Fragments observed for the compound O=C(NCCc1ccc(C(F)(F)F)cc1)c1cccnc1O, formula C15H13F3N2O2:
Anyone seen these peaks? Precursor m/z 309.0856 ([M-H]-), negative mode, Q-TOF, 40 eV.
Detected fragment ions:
92.015,"10";
94.030,"61";
119.026,"72";
137.036,"100";
159.043,"29"
